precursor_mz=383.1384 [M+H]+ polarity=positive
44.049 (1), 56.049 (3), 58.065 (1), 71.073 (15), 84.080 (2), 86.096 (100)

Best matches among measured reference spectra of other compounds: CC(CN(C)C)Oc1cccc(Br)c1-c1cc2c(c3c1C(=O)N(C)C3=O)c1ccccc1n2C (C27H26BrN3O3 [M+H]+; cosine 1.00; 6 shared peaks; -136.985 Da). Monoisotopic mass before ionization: 382.1309. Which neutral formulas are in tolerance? C14H16F2N8O3 (-0.6 ppm), C19H19ClN6O (+0.6 ppm), C13H26ClF3N2O3S (+1.7 ppm), C12H25ClF2N2O7 (-1.9 ppm), C17H23FN4OS2 (+3.6 ppm); 67 CHNOPSFCl formulas within 5 ppm. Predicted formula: C19H19ClN6O. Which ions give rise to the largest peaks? 86.096 C5H12N+; 71.073 C4H9N+; 56.049 C3H6N+. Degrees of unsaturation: 13. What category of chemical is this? Isoquinolines and derivatives. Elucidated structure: c1(Cl)cccc2cc(Nc3cnc(C#N)c(OC(C)CN(C)C)n3)ncc12. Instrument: Orbitrap ID-X. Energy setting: NCE 60%.
